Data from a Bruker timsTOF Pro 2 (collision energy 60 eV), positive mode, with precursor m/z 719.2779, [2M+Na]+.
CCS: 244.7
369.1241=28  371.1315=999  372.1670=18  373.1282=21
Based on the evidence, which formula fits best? C14H22F2N4O2S
What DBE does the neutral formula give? 5
